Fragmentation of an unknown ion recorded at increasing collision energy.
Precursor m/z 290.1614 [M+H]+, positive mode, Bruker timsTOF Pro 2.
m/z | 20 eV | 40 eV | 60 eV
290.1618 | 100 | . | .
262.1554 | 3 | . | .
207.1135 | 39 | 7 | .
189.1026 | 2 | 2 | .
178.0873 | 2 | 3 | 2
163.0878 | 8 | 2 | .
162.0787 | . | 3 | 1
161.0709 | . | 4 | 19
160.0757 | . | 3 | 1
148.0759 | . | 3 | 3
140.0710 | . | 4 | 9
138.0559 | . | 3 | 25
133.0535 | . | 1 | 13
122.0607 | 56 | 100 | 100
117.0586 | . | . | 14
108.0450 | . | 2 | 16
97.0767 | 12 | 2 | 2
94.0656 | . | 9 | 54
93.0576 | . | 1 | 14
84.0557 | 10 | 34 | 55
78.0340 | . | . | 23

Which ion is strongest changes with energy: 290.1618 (C14H20N5O2+) at the low end, 122.0607 (C7H8NO+) at the high end.
1. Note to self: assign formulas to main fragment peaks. 207.1135 C11H15N2O2+, 161.0709 C9H9N2O+, 138.0559 C7H8NO2+, 133.0535 C6H5N4+, 122.0607 C7H8NO+, 117.0586 C8H7N+, 108.0450 C6H6NO+, 94.0656 C6H8N+
2. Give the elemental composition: C14H19N5O2
3. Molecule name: (2R,3S)-2-(6-methoxypyridin-3-yl)-N-[(1-methyl-1H-1,2,3-triazol-5-yl)methyl]oxolan-3-amine
4. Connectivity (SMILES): COc1ccc(C2OCCC2NCc2cnnn2C)cn1
